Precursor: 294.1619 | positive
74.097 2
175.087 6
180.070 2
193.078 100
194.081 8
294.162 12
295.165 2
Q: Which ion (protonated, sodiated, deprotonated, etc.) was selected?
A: [M+H]+
Q: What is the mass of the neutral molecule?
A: 293.1540
Q: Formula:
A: C15H20FN3O2
Q: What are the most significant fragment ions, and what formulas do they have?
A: 193.078 C10H10FN2O+; 175.087 C10H11N2O+
Q: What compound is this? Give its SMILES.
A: CCC(C)NC(=O)CNc1cc2c(cc1F)NC(=O)CC2
Q: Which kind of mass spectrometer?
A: Bruker timsTOF Pro 2
Q: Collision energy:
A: 20 eV
Q: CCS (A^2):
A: 176.3
